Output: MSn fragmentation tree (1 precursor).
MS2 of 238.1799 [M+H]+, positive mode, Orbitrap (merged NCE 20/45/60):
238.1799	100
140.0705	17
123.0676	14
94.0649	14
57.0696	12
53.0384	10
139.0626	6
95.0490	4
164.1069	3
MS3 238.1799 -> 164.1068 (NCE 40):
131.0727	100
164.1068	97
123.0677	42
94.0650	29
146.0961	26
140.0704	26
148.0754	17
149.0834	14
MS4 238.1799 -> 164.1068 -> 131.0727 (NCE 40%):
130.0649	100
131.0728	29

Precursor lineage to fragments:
C14H24NO2+ -(C4H10O)-> C10H14NO+ -(CH5O)-> C9H9N+
- Which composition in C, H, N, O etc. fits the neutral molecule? C14H23NO2
- Any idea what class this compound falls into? Hydropyridines
- Structure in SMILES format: Cc1cc(CC(C)CC(C)(C)C)n(O)c(=O)c1
- Exam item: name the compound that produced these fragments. Piroctone
